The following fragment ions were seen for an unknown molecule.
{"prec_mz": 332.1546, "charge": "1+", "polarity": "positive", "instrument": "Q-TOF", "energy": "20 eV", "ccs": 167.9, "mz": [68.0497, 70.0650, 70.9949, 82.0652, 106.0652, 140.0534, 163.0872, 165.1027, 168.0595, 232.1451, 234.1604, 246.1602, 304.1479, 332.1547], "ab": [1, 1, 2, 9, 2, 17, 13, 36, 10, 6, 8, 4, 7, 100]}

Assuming [M+H]+, what neutral mass results? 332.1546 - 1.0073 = 331.1473 Da.
At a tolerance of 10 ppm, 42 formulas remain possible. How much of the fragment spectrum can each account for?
C13H22FN5O2S -1.5 ppm, 91%
C16H21N5OS +1.9 ppm, 100%
C14H26N3O2PS -3.1 ppm, 94%
C15H26ClN3OS -3.6 ppm, 85%
C13H25N5OS2 -8.2 ppm, 85%
The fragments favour C16H21N5OS (+1.9 ppm; RDBE 9).
Formulas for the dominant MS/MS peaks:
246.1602 C14H20N3O+, loss of C2H2N2S
234.1604 C13H20N3O+, loss of C3H2N2S
232.1451 C13H18N3O+, loss of C3H4N2S
168.0595 C7H10N3S+, loss of C9H12N2O
165.1027 C9H13N2O+, loss of C7H9N3S
163.0872 C9H11N2O+, loss of C7H11N3S
82.0652 C5H8N+, loss of C11H14N4OS
Fragment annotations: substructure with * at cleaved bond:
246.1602 *CN1CCC(Oc2cccnc2N2CCCC2)C1
234.1604 *N1CCC(Oc2cccnc2N2CCCC2)C1
232.1451 *N1CCC(Oc2cccnc2N2CCCC2)C1
168.0595 *C1CCN(Cc2csnn2)C1
Structure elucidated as c1cnc(N2CCCC2)c(OC2CCN(Cc3csnn3)C2)c1; its formula is C16H21N5OS.
Isomers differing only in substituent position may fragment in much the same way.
